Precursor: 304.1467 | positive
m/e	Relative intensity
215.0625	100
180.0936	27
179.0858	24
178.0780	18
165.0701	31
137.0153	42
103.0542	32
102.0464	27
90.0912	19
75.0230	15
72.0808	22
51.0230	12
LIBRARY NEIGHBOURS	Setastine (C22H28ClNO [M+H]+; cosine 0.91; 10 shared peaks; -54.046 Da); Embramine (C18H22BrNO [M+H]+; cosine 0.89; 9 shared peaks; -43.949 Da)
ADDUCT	[M+H]+
FORMULA	C18H22ClNO
NAME	Chlorphenoxamine
SMILES	CN(C)CCOC(C)(c1ccccc1)c1ccc(Cl)cc1
INSTRUMENT	Orbitrap ID-X, MSn scans merged into one pseudo-MS2
COLLISION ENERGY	NCE 15/20/40/60 merged
